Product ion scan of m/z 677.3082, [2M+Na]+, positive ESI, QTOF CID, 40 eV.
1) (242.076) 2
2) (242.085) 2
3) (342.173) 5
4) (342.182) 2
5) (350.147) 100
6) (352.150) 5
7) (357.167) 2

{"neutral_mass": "327.1583", "formula": "C18H21N3O3", "precursor_ion": "C36H42N6NaO6+", "fragments": "350.147 C18H21N3NaO3+"}
